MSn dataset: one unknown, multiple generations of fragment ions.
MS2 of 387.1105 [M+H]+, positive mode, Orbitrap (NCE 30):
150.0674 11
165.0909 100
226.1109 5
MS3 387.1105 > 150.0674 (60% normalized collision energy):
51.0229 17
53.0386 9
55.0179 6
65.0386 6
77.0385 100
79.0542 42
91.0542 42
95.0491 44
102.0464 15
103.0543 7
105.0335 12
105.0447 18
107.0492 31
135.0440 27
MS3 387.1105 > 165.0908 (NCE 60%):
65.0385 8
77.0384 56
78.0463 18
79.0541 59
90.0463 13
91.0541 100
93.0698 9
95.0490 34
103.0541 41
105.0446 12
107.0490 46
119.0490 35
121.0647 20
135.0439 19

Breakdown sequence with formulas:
C20H20ClN2O4+ -(C10H7ClN2O2)-> C10H13O2+
Q: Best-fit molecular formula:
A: C20H19ClN2O4
Q: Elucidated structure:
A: Clc1ccccc1-c1cc(C(=O)NCCc2ccc(OC)c(OC)c2)no1
Q: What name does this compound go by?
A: 5-(2-chlorophenyl)-N-[2-(3,4-dimethoxyphenyl)ethyl]-1,2-oxazole-3-carboxamide
